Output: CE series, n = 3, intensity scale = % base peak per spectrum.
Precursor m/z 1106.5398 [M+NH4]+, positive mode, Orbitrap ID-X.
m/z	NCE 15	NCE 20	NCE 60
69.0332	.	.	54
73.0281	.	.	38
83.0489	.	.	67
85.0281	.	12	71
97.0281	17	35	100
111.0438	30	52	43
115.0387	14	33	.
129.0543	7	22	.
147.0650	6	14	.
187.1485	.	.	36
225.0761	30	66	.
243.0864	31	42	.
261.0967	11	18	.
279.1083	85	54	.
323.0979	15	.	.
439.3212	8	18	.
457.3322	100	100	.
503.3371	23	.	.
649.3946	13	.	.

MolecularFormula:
C52H80O24
Is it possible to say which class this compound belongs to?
Lipids and lipid-like molecules > Prenol lipids > Terpene glycosides
Where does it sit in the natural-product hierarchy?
Terpenoids / Triterpenoids / Oleanane triterpenoids
Report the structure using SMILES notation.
O(C1OCC(O)C(O)C1O)C1C(C)OC(OC2C(OC(=O)C34CCC(C)(C)CC3C3=CCC5C6(C)CC(O)C(OC7OC(C(=O)O)C(O)C(O)C7O)C(C)(C(=O)O)C6CCC5(C)C3(C)CC4)OCC(O)C2O)C(O)C1O
What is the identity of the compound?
3-GluA-28-Xyl(1-4)Rha(1-2)Ara Medicagenic acid (NMR)
